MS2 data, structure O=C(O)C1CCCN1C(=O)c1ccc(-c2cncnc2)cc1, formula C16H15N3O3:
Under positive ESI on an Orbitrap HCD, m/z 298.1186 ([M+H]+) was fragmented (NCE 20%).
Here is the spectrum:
298.1189 8
252.1135 6
183.0555 100
70.0651 18
